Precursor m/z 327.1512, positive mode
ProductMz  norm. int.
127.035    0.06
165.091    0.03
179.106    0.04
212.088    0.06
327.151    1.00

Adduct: [M+H]+
Formula: C16H20F2N2O3
Smiles: O=C(C1CN(Cc2ccc(F)c(F)c2)CCO1)N1CCOCC1
Instrument: Orbitrap ID-X
Collision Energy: NCE 20
